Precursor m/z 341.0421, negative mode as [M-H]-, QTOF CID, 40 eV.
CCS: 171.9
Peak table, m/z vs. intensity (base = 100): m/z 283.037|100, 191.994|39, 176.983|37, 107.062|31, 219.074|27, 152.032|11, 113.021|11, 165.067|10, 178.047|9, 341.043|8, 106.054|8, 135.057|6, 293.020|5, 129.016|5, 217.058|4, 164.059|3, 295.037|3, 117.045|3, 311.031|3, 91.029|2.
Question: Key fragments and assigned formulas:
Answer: 283.037 C12H9F2N2O2S-, 191.994 C6H4F2NO2S-, 176.983 C6H3F2O2S-, 113.021 C6H3F2-, 107.062 C6H7N2-
Question: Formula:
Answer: C14H12F2N2O4S
Question: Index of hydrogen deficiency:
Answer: 9
Question: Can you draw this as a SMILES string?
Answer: O=C(CO)Nc1cccc(NS(=O)(=O)c2ccc(F)c(F)c2)c1
